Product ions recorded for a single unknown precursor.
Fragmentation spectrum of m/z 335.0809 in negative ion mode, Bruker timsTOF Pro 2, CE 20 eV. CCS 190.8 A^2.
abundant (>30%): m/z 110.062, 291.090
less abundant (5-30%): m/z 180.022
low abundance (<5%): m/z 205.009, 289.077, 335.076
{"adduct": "[M+HCOO]-", "formula": "C13H14N4O2S", "smiles": "O=C(O)C1CCCN(c2nnc(-c3ccccn3)s2)C1"}
